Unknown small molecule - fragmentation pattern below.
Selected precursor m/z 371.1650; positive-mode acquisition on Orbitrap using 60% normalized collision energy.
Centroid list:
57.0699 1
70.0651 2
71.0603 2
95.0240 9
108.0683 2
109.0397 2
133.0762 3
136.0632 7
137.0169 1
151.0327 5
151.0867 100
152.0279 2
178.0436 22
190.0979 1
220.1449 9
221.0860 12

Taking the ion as [M+H]+, the neutral mass is 371.1650 - 1.0073 = 370.1577 Da.
Searched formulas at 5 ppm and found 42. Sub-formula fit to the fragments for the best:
C18H22N6OS +0.4 ppm, 100%
C17H24ClFN4O2 +1.5 ppm, 100%
C15H23FN6O2S -2.7 ppm, 100%
C16H27N4O2PS -4.1 ppm, 100%
Tie-break: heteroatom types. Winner C18H22N6OS (+0.4 ppm, RDBE 11); runner-up C17H24ClFN4O2 needs more element kinds.
Going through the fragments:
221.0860 C10H13N4S+, loss of C8H10N2O
220.1449 C12H18N3O+, loss of C6H5N3S
178.0436 C8H8N3S+, loss of C10H15N3O
151.0867 C8H11N2O+, loss of C10H12N4S
136.0632 C7H8N2O+, loss of C11H15N4S
133.0762 C8H9N2+, loss of C10H14N4OS
95.0240 C4H3N2O+, loss of C14H20N4S
Correct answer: CC(C)(C)c1[nH]ncc1C(=O)N1CCN(c2ncnc3sccc23)CC1 with formula C18H22N6OS
